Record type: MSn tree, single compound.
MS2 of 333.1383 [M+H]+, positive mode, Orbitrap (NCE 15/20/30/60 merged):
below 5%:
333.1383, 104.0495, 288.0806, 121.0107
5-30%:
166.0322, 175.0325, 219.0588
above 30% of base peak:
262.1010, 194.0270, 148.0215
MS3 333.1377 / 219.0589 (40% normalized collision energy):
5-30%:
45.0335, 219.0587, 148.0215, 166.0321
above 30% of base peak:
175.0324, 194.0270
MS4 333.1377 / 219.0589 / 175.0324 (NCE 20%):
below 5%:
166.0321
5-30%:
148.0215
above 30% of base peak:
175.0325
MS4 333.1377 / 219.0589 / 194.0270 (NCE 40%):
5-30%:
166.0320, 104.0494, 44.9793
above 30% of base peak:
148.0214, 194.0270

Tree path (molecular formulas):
C16H21N4O2S+, minus C5H10N2O gives C11H11N2OS+, minus C2H4O gives C9H7N2S+
FORMULA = C16H20N4O2S
SMILES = CCNC(=O)N1CCN(C(=O)c2nsc3ccc(C)cc23)CC1
